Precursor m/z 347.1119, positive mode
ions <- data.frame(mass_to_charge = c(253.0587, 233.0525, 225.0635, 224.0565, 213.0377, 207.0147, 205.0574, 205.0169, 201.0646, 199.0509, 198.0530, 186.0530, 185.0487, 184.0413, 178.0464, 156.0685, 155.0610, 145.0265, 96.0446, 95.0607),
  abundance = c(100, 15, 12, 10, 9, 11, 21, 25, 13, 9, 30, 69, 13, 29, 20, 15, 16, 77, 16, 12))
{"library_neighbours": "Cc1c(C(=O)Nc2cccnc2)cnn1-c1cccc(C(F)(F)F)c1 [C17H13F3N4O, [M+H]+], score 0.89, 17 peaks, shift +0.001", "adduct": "[M+H]+", "neutral_mass": "346.1041", "formula": "C17H13F3N4O", "smiles": "Cc1c(C(=O)Nc2ccncc2)cnn1-c1cccc(C(F)(F)F)c1", "instrument": "Bruker timsTOF Pro 2", "collision_energy": "60 eV", "ccs": "188.2"}
